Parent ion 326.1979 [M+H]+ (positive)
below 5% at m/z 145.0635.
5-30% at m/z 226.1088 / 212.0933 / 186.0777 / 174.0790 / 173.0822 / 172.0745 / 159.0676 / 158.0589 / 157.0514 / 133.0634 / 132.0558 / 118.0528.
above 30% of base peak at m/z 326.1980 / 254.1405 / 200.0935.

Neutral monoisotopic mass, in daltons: 325.1903. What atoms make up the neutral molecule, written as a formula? C18H23N5O. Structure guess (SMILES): c1cnc(-c2ccnc(N3CCCC(OC4CCC4)CC3)n2)cn1. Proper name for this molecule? 4-cyclobutoxy-1-[4-(pyrazin-2-yl)pyrimidin-2-yl]azepane. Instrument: Bruker timsTOF Pro 2. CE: 20/40/60 eV combined. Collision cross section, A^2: 174.5.
